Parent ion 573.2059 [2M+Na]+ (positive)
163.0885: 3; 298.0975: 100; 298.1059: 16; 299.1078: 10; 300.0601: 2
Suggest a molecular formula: C14H17N3OS. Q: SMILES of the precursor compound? Cc1ccccc1-n1cnnc1SCC1CCCO1. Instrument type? Bruker timsTOF Pro 2. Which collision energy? 40 eV. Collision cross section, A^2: 237.3.
